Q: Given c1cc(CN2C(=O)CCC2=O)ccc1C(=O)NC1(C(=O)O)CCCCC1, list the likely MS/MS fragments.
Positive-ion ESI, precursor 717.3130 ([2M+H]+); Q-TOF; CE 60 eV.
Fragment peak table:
98.0965:14[C6H12N+] 216.0659:100[C12H10NO3+] 313.1545:9[C18H21N2O3+]
CCS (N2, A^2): 267.1
